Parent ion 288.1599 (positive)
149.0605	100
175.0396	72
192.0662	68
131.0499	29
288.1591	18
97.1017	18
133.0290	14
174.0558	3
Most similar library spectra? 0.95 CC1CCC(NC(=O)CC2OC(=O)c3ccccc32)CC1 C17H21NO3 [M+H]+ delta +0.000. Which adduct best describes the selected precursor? [M+H]+. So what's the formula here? C17H21NO3. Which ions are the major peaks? 192.0662 C10H10NO3+; 175.0396 C10H7O3+; 149.0605 C9H9O2+; 131.0499 C9H7O+; 97.1017 C7H13+. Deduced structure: O=C(CC1OC(=O)c2ccccc21)NC1CCCCCC1. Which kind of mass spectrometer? Bruker timsTOF Pro 2. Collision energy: 20 eV. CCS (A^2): 172.9.
